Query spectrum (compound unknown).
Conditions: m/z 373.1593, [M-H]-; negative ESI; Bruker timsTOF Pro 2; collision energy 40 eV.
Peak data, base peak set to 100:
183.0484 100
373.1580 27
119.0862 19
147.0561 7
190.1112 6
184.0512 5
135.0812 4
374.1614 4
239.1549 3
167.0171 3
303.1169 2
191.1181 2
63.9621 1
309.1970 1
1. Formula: C20H26N2O3S
2. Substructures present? amide; aniline nitrogen; sulfonamide; benzene ring
3. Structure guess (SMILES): CCCC(=O)Nc1cccc(NS(=O)(=O)c2ccc(CCC)cc2)c1C
